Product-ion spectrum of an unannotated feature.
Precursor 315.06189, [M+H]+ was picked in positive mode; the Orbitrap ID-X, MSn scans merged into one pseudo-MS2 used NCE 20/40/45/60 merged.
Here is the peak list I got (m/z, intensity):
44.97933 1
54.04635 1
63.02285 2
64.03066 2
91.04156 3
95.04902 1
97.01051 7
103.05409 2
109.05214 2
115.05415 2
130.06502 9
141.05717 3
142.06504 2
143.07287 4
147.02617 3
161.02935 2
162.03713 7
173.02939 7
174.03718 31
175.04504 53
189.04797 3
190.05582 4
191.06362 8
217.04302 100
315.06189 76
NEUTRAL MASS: 314.0548
FRAGMENTS: 217.04302 C11H9N2OS+, 191.06362 C10H11N2S+, 175.04504 C10H9NS+, 174.03718 C10H8NS+, 97.01051 C5H5S+
FORMULA: C16H14N2OS2
GROUPS: amide; pyridine; thiophene
SMILES: c1cc(CC(=O)NCc2ccnc(-c3cccs3)c2)cs1
